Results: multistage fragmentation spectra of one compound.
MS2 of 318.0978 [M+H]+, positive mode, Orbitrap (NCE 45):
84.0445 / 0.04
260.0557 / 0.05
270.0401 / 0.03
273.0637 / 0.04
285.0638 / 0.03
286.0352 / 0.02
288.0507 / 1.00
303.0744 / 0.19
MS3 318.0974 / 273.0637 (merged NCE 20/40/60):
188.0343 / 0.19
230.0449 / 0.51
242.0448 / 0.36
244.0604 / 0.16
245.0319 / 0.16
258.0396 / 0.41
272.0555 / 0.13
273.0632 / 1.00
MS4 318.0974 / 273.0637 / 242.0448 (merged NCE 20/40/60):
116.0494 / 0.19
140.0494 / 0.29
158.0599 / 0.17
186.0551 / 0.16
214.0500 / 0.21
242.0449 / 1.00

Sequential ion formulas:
C16H16NO6+, minus C2H5O gives C14H11NO5+, minus CH3O gives C13H8NO4+
FORMULA	C16H15NO6
NP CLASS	Alkaloids; Anthranilic acid alkaloids
SMILES	c1(OC)c(O)ccc2c(=O)c3c(O)cc(O)c(OC)c3n(C)c12
NAME	buxifoliadine-H
MAIN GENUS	Atalantia
